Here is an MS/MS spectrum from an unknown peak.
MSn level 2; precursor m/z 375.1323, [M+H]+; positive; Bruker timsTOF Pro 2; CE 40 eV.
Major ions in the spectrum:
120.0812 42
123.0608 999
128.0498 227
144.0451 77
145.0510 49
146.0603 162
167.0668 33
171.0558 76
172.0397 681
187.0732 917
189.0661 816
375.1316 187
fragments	189.0661 C10H9N2O2+; 187.0732 C10H10F3+; 172.0397 C10H6NO2+; 146.0603 C9H8NO+; 128.0498 C9H6N+
formula	C20H17F3N2O2
rdbe	12
groups	amide, benzene ring, pyridine, trifluoromethyl
smiles	C(=O)(NC(CC(F)(F)F)c1ccc(C)cc1)c1c[nH]c(=O)c2ccccc12
